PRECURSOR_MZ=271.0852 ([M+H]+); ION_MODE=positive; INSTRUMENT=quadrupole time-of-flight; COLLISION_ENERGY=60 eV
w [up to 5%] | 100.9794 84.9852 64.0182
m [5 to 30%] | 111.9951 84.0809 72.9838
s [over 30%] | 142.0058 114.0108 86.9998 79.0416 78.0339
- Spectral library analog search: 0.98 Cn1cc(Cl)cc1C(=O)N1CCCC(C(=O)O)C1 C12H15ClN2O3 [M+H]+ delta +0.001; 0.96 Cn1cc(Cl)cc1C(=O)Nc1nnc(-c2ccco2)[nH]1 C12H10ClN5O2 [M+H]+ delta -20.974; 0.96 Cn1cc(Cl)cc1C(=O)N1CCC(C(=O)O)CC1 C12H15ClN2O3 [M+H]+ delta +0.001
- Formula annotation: C12H15ClN2O3
- What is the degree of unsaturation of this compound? 6
- Functional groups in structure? carboxylic acid, amide, piperidine, aryl chloride
- Write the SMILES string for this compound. Cn1cc(Cl)cc1C(=O)N1CCCCC1C(=O)O
